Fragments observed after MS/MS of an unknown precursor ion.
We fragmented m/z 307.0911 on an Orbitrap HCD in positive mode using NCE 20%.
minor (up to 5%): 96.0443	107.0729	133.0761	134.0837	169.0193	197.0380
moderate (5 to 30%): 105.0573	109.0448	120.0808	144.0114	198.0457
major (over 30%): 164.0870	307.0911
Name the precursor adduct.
[M+H]+
Composition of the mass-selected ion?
C15H16FN2O2S+
The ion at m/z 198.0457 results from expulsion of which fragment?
C7H6F
State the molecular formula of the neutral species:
C15H15FN2O2S
Rings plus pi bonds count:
9
Elucidated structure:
O=S(=O)(c1cccnc1)N(Cc1ccc(F)cc1)C1CC1
